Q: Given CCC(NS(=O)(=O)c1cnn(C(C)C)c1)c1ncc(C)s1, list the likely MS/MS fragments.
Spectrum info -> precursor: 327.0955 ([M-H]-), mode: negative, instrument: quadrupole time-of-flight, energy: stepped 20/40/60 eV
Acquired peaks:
+++ 30-100%:
327.0961 98.0069
++ 5-30%:
173.0388 109.0769
Ion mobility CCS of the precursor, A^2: 176.5
